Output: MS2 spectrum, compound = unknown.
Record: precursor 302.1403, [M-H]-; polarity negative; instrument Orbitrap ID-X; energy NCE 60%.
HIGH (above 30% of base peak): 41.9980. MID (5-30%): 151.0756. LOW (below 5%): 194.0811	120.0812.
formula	C17H21NO4
groups	carboxylic acid; carbamate; benzene ring
smiles	O=C(NC(C(=O)O)C(C1CC1)C1CC1)OCc1ccccc1
